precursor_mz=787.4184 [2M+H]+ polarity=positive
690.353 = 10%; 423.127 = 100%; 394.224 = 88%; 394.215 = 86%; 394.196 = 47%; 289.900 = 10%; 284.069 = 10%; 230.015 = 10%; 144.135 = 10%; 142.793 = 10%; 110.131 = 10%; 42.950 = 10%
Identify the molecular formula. C23H27N3O3. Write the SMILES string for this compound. CCCn1c(-c2ccc(OCC(=O)N3CCCC3)c(OC)c2)nc2ccccc21. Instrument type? Bruker timsTOF Pro 2. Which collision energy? 40 eV. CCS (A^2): 269.1.
